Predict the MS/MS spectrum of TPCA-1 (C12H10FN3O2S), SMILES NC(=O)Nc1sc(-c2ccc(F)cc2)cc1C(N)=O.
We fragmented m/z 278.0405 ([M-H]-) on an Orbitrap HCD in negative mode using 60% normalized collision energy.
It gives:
41.998(100) [CNO-], 52.019(17), 120.025(51), 141.018(8), 158.041(21), 164.010(7), 192.028(9) [C10H7FNS-], 201.046(54), 218.007(24) [C11H5FNOS-]
